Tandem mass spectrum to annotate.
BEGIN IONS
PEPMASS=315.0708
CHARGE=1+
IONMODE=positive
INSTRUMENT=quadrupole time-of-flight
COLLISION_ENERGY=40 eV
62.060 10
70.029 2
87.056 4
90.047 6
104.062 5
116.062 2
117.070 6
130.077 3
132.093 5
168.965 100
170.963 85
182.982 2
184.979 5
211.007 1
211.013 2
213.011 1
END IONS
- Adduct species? [M+H]+
- Assignment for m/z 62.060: C2H8NO+
- Neutral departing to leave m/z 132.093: C3H8BrN2O2
- Which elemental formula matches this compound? C13H19BrN2O2
- Calculate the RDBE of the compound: 5
- Proposed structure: CC(C)(CNC(=O)NCCO)c1cccc(Br)c1
